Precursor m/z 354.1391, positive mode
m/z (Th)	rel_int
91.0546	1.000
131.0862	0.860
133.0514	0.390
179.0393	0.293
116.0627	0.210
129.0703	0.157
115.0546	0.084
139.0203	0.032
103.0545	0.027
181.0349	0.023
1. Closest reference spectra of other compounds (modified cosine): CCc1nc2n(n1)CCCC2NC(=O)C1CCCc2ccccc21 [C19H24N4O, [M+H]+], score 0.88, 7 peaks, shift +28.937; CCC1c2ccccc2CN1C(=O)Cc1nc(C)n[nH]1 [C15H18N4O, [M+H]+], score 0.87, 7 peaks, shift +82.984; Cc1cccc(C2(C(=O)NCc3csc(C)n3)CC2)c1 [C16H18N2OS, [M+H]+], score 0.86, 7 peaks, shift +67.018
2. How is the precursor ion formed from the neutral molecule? [M+H]+
3. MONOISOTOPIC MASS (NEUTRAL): 353.1310
4. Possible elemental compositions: C12H24ClF4N3S (+0.7 ppm), C18H19N5OS (+2.2 ppm), C17H21ClFN3O2 (+3.4 ppm), C10H23N7O3S2 (+4.1 ppm), C15H17F2N5O3 (+5.3 ppm); 67 CHNOPSFCl formulas within 10 ppm
5. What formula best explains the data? C18H19N5OS
6. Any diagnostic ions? 91.0546 = benzyl/tropylium
7. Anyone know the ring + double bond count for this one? 12
8. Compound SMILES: Cn1ncc2c(SCC(=O)NC3CCCc4ccccc43)ncnc21
9. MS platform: Bruker timsTOF Pro 2
10. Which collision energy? 60 eV
11. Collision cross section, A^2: 188.4
